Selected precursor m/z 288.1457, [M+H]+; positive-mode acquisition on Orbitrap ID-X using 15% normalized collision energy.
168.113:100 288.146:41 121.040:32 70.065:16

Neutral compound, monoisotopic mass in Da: 287.1382
So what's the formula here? C14H17N5O2
Proposed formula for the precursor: C14H18N5O2+
Assign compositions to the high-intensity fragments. 168.113 C8H14N3O+; 121.040 C6H5N2O+; 70.065 C4H8N+
Are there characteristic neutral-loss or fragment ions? 70.065 = pyrrolinium (proline/pyrrolidine immonium)
Structure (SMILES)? CCc1nc(C2CCCN2C(=O)Nc2ccncc2)no1
